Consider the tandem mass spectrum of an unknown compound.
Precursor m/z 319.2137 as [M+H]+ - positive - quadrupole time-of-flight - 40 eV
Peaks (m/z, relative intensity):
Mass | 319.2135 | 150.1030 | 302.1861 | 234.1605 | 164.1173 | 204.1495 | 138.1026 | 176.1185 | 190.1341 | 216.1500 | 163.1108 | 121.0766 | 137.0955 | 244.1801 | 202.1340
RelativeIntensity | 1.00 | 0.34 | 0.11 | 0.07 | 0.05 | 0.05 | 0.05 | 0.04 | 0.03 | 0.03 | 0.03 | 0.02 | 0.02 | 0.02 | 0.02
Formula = C17H26N4O2
Groups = amide; aniline nitrogen; piperidine; pyrimidine
Smiles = CCc1cc(N2CCC(C3OCCC3C(N)=O)CC2)nc(C)n1
